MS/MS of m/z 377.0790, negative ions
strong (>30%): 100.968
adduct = [M+HCOO]-
formula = C14H15F3N2O2S
fragments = 100.968 CF3S-
groups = amide, lactam, thioether, benzene ring, trifluoromethyl
smiles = O=C(NCCSC(F)(F)F)c1cccc(N2CCCC2=O)c1
instrument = Bruker timsTOF Pro 2
collision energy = 60 eV
ccs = 184.4
